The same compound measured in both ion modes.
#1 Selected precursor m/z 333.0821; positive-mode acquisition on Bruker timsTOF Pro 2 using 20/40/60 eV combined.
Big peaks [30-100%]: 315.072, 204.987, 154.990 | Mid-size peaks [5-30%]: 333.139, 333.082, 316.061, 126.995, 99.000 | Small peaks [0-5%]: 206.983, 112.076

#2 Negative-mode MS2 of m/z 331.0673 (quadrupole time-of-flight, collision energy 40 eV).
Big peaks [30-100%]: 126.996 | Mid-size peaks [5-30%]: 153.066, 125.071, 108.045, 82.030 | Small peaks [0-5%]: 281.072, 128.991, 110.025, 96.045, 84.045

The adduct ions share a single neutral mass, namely 332.0748 from 333.0821 as [M+H]+, 332.0746 from 331.0673 as [M-H]-.
Determine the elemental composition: C14H15ClF2N2O3
Can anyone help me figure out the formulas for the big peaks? from the [M+H]+ precursor, 315.072 C14H14ClF2N2O2+, 204.987 C8H4ClF2O2+, 154.990 C7H4ClO2+
Identify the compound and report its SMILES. O=C1CCC(NC(=O)c2ccc(OC(F)F)c(Cl)c2)CCN1
What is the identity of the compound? 3-chloro-4-(difluoromethoxy)-N-(7-oxoazepan-4-yl)benzamide
